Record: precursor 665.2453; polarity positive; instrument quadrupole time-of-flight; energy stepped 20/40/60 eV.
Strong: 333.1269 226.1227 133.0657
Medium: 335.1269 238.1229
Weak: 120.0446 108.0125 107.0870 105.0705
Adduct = [2M+H]+
Formula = C17H20N2O3S
Smiles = C(=O)(Nc1ccc(CNS(C)(=O)=O)cc1)c1cc(C)cc(C)c1
